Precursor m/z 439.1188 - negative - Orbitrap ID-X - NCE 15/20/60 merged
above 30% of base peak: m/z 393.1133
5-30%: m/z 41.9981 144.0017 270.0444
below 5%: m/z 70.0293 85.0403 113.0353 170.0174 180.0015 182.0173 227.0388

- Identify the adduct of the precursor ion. [M+HCOO]-
- Formula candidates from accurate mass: C18H20ClFN4O3 (-0.5 ppm), C16H24FO8P (+3.3 ppm), C14H22N2O11 (-4.5 ppm); 88 CHNOPSFCl formulas within 5 ppm
- Assigned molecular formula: C18H20ClFN4O3
- Peak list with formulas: 393.1133 C18H19ClFN4O3-, 144.0017 C6H4ClFN-, 41.9981 CNO-
- Peaks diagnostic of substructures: 41.9981 = cyanate
- Calculate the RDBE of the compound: 10
- Structure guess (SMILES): O=C(NC1CC(=O)N(C2CC2)C1)NC1CCN(c2ccc(F)c(Cl)c2)C1=O
